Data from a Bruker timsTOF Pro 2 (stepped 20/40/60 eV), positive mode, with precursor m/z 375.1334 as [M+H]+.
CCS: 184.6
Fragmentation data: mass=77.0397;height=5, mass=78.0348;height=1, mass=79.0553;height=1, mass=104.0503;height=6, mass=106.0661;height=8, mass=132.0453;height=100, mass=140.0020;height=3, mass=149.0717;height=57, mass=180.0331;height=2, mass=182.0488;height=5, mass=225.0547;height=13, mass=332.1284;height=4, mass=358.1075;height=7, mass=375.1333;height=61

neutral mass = 374.1258
candidate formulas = C14H28ClO7P (0.0 ppm), C17H19ClN6O2 (+0.9 ppm), C23H19FN2S (+2.2 ppm), C16H32Cl2OS2 (-2.8 ppm), C23H14N6 (-5.0 ppm); 117 CHNOPSFCl formulas within 10 ppm
formula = C17H19ClN6O2
fragments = 225.0547 C9H10ClN4O+, 149.0717 C8H9N2O+, 132.0453 C8H6NO+
diagnostic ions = 77.0397 = phenyl
groups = amide, urea, benzene ring, pyrrolidine, pyrimidine, aryl chloride
smiles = NC(=O)Nc1cccc(CNC(=O)c2nc(N3CCCC3)ncc2Cl)c1
name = N-{[3-(carbamoylamino)phenyl]methyl}-5-chloro-2-(pyrrolidin-1-yl)pyrimidine-4-carboxamide
